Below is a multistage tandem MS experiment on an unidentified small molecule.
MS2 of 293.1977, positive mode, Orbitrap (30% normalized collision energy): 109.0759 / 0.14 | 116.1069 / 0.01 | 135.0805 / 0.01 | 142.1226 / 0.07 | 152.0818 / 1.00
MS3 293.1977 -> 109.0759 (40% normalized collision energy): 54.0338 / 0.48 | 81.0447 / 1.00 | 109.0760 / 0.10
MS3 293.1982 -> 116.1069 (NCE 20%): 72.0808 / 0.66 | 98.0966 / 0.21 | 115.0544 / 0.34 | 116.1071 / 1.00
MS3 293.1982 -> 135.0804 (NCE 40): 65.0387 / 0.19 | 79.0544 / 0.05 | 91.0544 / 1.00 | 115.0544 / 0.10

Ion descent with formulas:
C15H25N4O2+ -(C9H16N2O2)-> C6H9N2+
C15H25N4O2+ -(C6H14N4O)-> C9H11O+
{"adduct": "[M+H]+", "formula": "C15H24N4O2", "smiles": "c1cnc(CNC(=O)N2CC(C)(C)C3COCC32)n1CC"}
